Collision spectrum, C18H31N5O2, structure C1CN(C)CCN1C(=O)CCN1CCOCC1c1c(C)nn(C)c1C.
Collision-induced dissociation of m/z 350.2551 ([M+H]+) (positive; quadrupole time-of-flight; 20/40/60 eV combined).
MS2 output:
m/z	I(rel) [%]	Annotation
350.2554	100	C18H32N5O2+
240.1714	44	C12H22N3O2+
208.1453	33	C11H18N3O+
155.1185	14	C8H15N2O+
137.1080	25	C8H13N2+
123.0922	53	C7H11N2+
101.1078	12	C5H13N2+
98.0605	9	C5H8NO+
Ion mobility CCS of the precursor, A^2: 185.0
